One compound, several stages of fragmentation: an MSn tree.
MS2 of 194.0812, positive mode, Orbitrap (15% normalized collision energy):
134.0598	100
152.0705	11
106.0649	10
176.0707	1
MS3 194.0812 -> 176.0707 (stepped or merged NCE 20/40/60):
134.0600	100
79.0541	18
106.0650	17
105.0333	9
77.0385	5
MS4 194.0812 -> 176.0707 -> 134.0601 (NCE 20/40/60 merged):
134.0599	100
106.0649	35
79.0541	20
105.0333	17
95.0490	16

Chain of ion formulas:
C10H12NO3+ -(H2O)-> C10H10NO2+ -(C2H2O)-> C8H8NO+
Question: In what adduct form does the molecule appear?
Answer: [M+H]+
Question: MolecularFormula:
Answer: C10H11NO3
Question: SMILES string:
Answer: CC(=O)Nc1ccccc1CC(=O)O
Question: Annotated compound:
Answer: 2-(2-acetamidophenyl)acetic acid
